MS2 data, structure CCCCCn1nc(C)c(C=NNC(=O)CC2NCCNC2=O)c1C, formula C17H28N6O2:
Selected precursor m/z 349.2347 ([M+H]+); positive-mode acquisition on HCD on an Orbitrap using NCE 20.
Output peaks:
349.2346[426] = C17H29N6O2+;321.2401[30] = C16H29N6O+;289.1664[87] = C15H21N4O2+;251.1868[119] = C13H23N4O+;209.1761[999] = C11H21N4+;141.0656[83] = C6H9N2O2+;99.0550[105] = C4H7N2O+;71.0601[110] = C3H7N2+
